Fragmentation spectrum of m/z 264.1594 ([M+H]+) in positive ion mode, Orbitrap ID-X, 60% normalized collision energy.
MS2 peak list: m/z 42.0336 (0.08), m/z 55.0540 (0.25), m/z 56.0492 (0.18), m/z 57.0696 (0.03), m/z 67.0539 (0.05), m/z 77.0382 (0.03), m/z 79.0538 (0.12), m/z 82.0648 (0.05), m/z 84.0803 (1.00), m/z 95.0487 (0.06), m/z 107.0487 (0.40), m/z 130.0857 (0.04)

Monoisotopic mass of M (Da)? 263.1521. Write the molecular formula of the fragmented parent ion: C15H22NO3+. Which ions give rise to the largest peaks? 107.0487 C7H7O+; 84.0803 C5H10N+; 79.0538 C6H7+; 56.0492 C3H6N+; 55.0540 C4H7+. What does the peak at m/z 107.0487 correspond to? C7H7O+. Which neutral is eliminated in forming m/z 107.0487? C8H15NO2. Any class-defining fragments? 77.0382 = phenyl, 57.0696 = butyl cation. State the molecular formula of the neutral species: C15H21NO3. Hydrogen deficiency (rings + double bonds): 6. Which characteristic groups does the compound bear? ester, tertiary amine, benzene ring. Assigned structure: c1ccc2c(c1)OC(C)(C)CN(CC(=O)OCC)C2.
